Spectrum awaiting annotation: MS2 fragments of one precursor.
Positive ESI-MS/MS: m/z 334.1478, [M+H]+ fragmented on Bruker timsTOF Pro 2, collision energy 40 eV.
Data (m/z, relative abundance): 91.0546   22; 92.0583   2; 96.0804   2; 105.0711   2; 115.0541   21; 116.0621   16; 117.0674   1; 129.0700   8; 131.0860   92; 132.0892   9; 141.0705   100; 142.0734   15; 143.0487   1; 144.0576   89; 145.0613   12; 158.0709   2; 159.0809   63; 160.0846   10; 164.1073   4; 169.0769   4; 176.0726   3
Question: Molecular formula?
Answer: C18H23NO3S
Question: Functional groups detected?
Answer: amide; benzene ring
Question: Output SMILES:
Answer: C1(C(=O)N(CC=C)C2CCS(=O)(=O)C2)CC1c1cccc(C)c1
